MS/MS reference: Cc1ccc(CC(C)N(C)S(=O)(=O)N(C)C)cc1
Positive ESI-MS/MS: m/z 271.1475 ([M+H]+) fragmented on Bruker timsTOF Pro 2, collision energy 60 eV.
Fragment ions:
Tall [above 30% of base peak]: 105.0710 [C8H9+],77.0391 [C6H5+],79.0548 [C6H7+]. Medium [5-30%]: 103.0552 [C8H7+]. Short [below 5%]: 91.0548 [C7H7+].
